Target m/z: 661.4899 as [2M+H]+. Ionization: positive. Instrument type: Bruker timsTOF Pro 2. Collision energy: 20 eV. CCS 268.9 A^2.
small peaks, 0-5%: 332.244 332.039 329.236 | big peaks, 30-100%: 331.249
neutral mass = 330.2420
formula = C19H30N4O
precursor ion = C38H61N8O2+
rdbe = 7
